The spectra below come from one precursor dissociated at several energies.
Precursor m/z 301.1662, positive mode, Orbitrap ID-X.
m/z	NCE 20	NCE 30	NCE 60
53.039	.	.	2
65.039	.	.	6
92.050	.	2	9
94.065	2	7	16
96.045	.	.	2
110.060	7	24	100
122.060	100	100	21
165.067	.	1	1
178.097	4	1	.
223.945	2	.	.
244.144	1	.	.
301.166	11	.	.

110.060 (C6H8NO+) becomes the base peak at high energy, while 122.060 (C7H8NO+) holds that role at low energy.
ADDUCT	[M+H]+
FORMULA	C16H20N4O2
NAME	N-[(2-METHOXYPYRIDIN-3-YL)METHYL]-N-METHYL-4,5,6,7-TETRAHYDRO-1H-INDAZOLE-3-CARBOXAMIDE
SMILES	COc1ncccc1CN(C)C(=O)c1n[nH]c2c1CCCC2
